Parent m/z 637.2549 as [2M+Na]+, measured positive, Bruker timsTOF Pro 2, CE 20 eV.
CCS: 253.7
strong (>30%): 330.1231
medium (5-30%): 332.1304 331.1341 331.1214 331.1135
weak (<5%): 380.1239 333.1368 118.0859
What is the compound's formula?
C18H17N3O2
What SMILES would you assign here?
Cc1cc(C)cc(NC(=O)Cn2c(=O)cnc3ccccc32)c1
